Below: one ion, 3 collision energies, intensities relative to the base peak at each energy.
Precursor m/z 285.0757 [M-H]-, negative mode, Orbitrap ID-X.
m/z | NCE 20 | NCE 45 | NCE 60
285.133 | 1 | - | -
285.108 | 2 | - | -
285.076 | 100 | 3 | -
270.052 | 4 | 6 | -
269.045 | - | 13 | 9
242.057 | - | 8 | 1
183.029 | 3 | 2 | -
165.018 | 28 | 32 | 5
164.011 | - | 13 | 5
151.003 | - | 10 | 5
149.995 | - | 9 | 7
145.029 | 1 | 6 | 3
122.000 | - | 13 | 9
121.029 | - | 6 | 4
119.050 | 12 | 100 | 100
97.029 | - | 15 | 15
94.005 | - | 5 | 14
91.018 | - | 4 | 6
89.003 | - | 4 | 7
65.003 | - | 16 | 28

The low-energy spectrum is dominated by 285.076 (C16H13O5-), the high-energy spectrum by 119.050 (C8H7O-).
- Product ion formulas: 269.045 C15H9O5-, 165.018 C8H5O4-, 122.000 C6H2O3-, 119.050 C8H7O-, 97.029 C5H5O2-, 94.005 C5H2O2-
- Molecular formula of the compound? C16H14O5
- So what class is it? Phenylpropanoids and polyketides > Linear 1,3-diarylpropanoids
- NP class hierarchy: Shikimates and Phenylpropanoids > Flavonoids
- Name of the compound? Helichrysetin
- Which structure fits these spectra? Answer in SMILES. c1cc(C=CC(=O)c2c(O)cc(O)cc2OC)ccc1O
